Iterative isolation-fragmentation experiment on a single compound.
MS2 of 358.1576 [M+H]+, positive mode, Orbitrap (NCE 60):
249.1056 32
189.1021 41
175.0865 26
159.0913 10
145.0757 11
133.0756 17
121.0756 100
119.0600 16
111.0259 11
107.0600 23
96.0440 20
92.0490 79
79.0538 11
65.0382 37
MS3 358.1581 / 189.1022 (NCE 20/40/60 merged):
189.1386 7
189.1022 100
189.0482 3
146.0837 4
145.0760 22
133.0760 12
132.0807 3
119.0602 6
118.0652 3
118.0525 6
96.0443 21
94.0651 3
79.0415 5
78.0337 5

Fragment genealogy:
C19H24N3O2S+, minus C8H11NOS gives C11H13N2O+
1. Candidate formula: C19H23N3O2S
2. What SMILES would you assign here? C1CS(=O)(=Nc2ccccc2)CCC12CN(c1ccccn1)CCO2
